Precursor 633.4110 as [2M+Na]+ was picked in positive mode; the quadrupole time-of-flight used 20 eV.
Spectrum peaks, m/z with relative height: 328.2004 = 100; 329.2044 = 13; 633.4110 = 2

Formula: C17H27N3O2
Fragments: 328.2004 C17H27N3NaO2+
Rdbe: 6
